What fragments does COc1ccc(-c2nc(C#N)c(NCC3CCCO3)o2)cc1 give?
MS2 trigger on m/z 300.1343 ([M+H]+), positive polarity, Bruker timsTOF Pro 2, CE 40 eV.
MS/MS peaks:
[77.039, 10]
[92.026, 3]
[107.049, 10]
[135.045, 100]
Collision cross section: 176.2
